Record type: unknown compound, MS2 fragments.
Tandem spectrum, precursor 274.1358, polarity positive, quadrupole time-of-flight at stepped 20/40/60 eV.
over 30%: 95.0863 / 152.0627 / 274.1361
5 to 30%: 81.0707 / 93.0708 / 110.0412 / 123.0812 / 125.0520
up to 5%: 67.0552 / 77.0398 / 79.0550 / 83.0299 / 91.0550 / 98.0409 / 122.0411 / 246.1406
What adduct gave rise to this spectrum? [M+H]+. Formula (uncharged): C15H16FN3O. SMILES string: O=C(Nc1n[nH]c2cc(F)ccc12)C(C1CC1)C1CC1.
